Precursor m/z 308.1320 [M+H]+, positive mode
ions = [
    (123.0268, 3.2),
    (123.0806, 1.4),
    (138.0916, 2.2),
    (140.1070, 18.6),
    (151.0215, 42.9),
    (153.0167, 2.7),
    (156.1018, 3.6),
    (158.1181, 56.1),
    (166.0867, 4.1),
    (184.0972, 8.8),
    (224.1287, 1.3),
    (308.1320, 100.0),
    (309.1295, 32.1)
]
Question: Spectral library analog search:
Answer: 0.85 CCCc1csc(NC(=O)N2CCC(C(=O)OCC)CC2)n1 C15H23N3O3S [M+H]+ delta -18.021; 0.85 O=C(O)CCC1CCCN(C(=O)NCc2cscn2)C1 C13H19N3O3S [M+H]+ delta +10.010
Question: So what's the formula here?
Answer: C16H21NO3S
Question: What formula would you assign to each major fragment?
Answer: 184.0972 C9H14NO3+, 166.0867 C9H12NO2+, 158.1181 C8H16NO2+, 156.1018 C8H14NO2+, 151.0215 C8H7OS+, 140.1070 C8H14NO+, 123.0268 C7H7S+
Question: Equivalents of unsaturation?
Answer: 7
Question: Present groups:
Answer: carboxylic acid; amide; piperidine; thiophene
Question: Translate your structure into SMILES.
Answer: c1(C2CC2C(=O)N2CCC(CCC(=O)O)CC2)ccsc1
Question: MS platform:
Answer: Bruker timsTOF Pro 2
Question: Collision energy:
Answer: 20 eV
Question: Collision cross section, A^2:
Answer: 175.9
